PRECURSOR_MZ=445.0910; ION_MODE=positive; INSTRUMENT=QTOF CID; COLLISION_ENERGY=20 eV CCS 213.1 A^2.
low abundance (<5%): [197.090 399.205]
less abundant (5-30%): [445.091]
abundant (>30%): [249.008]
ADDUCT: [M+H]+
FORMULA: C16H15F3N6O4S
SMILES: c1(C(=O)N(C)C2CCN(CC(F)(F)F)C2=O)ccc2c(c1)S(=O)(=O)Nc1ncnn1-2
